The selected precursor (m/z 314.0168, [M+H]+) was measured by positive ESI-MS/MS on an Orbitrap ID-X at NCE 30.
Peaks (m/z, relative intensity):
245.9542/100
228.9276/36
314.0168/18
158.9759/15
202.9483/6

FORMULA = C14H13Cl2NOS
SMILES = O=C(NC1CCCC1)c1sc2cc(Cl)ccc2c1Cl
